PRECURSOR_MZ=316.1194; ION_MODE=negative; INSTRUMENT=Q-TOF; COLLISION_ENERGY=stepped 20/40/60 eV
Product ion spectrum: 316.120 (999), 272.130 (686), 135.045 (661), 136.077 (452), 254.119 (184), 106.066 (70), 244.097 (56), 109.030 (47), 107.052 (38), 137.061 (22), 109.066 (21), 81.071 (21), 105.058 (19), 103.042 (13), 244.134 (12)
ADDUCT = [M-H]-
FORMULA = C17H19NO5
NEUTRAL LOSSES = CO2 (carbon dioxide) to 272.130
RDBE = 9
GROUPS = carboxylic acid; amide; methoxy; benzene ring; furan
SMILES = CCc1oc(C(=O)Nc2cc(COC)cc(C(=O)O)c2)cc1C
